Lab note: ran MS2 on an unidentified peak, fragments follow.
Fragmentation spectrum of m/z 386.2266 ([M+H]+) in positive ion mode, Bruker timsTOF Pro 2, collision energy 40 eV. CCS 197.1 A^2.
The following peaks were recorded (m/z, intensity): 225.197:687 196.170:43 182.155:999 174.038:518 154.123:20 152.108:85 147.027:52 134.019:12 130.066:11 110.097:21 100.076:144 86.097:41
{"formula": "C22H31N3OS", "smiles": "CCN(CC)C(=O)CCC1CCN(Cc2ncc(-c3ccccc3)s2)CC1"}
